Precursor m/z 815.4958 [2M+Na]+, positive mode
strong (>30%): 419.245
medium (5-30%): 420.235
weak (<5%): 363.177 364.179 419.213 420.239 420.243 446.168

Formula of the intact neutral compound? C23H32N4O2. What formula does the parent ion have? C46H64N8NaO4+. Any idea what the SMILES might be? CC(C)(C)n1nc(C(=O)NCc2ccccc2CN2CCC(O)C2)cc1C1CC1. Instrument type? Bruker timsTOF Pro 2. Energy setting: 60 eV. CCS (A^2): 286.9.
